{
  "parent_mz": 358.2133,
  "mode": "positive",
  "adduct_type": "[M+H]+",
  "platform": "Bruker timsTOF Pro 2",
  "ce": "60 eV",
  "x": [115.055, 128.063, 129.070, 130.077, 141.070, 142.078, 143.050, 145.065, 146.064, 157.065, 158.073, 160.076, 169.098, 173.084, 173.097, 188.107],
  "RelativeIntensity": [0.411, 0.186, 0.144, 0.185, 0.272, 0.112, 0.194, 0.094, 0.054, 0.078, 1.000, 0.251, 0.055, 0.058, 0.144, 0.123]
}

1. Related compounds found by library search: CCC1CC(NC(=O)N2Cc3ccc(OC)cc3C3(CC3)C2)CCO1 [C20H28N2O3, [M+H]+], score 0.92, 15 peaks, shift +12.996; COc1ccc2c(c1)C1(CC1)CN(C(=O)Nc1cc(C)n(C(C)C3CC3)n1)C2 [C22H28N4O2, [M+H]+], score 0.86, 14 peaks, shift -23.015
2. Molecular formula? C20H27N3O3
3. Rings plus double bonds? 9
4. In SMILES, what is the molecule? O=C(NCC1CCN(C)C(=O)C1)N1Cc2ccc(OC)cc2C2(CC2)C1
